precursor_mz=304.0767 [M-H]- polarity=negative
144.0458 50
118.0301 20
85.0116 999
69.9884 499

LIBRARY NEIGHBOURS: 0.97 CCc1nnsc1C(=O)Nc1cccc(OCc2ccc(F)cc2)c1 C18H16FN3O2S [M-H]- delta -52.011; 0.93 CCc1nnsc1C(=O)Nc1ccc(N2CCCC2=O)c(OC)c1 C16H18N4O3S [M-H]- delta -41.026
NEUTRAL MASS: 305.0834
FORMULA: C14H15N3O3S
FRAGMENTS: 144.0458 C9H6NO-
SMILES: CCc1nnsc1C(=O)Nc1ccc2c(c1)OCCCO2
NAME: N-(3,4-dihydro-2H-1,5-benzodioxepin-7-yl)-4-ethyl-1,2,3-thiadiazole-5-carboxamide
INSTRUMENT: Bruker timsTOF Pro 2
COLLISION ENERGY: 60 eV
CCS: 174.0
